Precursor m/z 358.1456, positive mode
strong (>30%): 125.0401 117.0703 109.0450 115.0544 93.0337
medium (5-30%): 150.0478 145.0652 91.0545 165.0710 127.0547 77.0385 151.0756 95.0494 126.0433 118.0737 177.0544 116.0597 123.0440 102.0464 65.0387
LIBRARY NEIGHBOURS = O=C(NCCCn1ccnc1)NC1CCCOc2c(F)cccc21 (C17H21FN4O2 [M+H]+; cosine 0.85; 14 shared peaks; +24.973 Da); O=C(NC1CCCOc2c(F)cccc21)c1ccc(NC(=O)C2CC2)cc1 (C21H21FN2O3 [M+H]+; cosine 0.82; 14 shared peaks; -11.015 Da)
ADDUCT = [M+H]+
FORMULA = C20H20FNO4
FRAGMENTS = 125.0401 C7H6FO+, 117.0703 C9H9+, 109.0450 C7H6F+
DIAGNOSTIC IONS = 109.0450 = fluorobenzyl; 91.0545 = benzyl/tropylium; 77.0385 = phenyl
SMILES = c1cc(F)c2c(c1)C(NC(=O)c1ccc3c(c1)OCCCO3)CCCO2
NAME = N-(9-fluoro-2,3,4,5-tetrahydro-1-benzoxepin-5-yl)-3,4-dihydro-2H-1,5-benzodioxepine-7-carboxamide
INSTRUMENT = Bruker timsTOF Pro 2
COLLISION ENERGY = 60 eV
CCS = 186.0
